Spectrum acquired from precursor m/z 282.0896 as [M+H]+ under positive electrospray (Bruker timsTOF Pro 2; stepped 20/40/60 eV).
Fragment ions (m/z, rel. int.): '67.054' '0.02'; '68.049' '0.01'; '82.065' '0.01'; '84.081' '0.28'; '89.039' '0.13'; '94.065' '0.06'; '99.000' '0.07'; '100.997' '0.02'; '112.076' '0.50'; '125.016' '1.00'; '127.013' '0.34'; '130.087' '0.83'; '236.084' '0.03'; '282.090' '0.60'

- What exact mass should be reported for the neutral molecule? 281.0819
- Which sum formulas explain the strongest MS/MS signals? 130.087 C6H12NO2+, 125.016 C7H6Cl+, 112.076 C6H10NO+, 94.065 C6H8N+, 89.039 C7H5+, 84.081 C5H10N+
- What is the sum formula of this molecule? C14H16ClNO3
- Ring/double-bond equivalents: 7
- Propose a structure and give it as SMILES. C1CC(C(=O)O)CCN1C(=O)Cc1cccc(Cl)c1
